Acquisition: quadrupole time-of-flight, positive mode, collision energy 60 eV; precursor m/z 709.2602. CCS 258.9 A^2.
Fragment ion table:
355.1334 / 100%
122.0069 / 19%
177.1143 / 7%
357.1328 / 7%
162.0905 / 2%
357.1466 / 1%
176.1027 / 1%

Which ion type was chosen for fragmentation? [2M+H]+
Formula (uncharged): C17H18N6OS
Interpreted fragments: 355.1334 C17H19N6OS+, 177.1143 C9H13N4+, 122.0069 C6H4NS+
Elucidated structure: CN(Cc1cc(C#N)cs1)C(=O)c1cc(C(C)(C)C)n2ncnc2n1
State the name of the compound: 7-tert-butyl-N-[(4-cyanothiophen-2-yl)methyl]-N-methyl-[1,2,4]triazolo[1,5-a]pyrimidine-5-carboxamide
